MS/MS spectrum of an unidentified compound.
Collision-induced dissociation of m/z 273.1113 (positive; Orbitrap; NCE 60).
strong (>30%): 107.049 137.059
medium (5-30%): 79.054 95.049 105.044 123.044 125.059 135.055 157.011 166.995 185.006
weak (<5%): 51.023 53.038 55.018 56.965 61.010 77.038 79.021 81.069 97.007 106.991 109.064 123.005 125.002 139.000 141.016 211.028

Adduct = [M+H]+
Formula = C16H16O4
Name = Loureirin C
Smiles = COc1cc(O)ccc1CCC(=O)c1ccc(O)cc1
Main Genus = Dracaena
